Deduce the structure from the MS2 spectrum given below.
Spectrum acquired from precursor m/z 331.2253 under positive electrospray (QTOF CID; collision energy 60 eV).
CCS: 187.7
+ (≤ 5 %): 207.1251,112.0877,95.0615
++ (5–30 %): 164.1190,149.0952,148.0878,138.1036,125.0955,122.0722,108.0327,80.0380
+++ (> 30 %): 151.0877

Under [M+H]+, neutral M equals 331.2253 - 1.0073 = 330.2180 Da.
The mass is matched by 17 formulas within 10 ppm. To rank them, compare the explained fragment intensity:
C14H27FN6O2 +0.2 ppm, 100%
C15H31N4O2P -1.3 ppm, 100%
C17H26N6O +3.7 ppm, 100%
C14H30N6OS -6.5 ppm, 88%
Fragment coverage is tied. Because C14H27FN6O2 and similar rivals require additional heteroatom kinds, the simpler C17H26N6O is chosen (+3.7 ppm; RDBE 8).
The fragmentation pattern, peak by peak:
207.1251 C10H15N4O+, loss of C7H12N2
164.1190 C9H14N3+, loss of C8H13N3O
151.0877 C8H11N2O+, loss of C9H16N4
148.0878 C8H10N3+, loss of C9H17N3O
138.1036 C7H12N3+, loss of C10H15N3O
122.0722 C6H8N3+, loss of C11H19N3O
112.0877 C5H10N3+, loss of C12H17N3O
95.0615 C5H7N2+, loss of C12H20N4O
80.0380 C4H4N2+, loss of C13H23N4O
Fragment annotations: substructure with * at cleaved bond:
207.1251 *C(=O)NC1CCc2nnc(C(C)C)n2C1
164.1190 *C1CCc2nnc(C(C)C)n2C1
151.0877 *C(=O)c1cc(CC(C)C)n[nH]1
112.0877 *c1nnc(C(C)C)n1*
Spectrum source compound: c1(C(=O)NC2CCc3nnc(C(C)C)n3C2)cc(CC(C)C)n[nH]1, C17H26N6O.
